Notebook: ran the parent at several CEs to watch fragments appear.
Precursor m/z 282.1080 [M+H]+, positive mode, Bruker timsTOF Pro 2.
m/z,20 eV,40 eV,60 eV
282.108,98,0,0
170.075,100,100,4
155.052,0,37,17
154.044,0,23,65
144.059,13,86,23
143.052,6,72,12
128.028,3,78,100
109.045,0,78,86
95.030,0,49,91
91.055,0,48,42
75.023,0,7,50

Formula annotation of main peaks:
155.052 C8H11OS+, 144.059 C5H10N3S+, 109.045 C7H6F+, 95.030 C6H4F+, 91.055 C7H7+, 75.023 C6H3+
Molecular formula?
C13H16FN3OS
SMILES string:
CC(C)c1nnc(SCCOc2ccc(F)cc2)[nH]1
